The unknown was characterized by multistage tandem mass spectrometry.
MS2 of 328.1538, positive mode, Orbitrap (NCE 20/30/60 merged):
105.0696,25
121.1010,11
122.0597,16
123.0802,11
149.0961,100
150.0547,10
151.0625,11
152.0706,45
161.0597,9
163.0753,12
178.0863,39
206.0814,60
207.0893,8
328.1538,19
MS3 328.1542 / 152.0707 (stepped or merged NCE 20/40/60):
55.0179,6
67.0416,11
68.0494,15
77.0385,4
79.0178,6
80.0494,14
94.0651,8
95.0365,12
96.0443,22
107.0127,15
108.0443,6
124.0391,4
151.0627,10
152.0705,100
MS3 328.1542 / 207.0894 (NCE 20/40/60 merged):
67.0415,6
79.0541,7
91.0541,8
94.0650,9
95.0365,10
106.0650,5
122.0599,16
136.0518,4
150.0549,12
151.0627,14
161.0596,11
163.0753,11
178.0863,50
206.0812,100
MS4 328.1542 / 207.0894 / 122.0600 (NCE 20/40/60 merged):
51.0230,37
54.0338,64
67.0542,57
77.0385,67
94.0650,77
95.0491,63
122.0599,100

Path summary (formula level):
C19H22NO4+, minus C11H12O2 gives C8H10NO2+
C19H22NO4+, minus C8H9O gives C11H13NO3+, minus C4H5O2 gives C7H8NO+
- Which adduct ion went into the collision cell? [M+H]+
- Determine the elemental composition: C19H21NO4
- Give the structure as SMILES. Cc1cc(C)cc(OC(C)C(=O)Nc2ccc3c(c2)OCCO3)c1
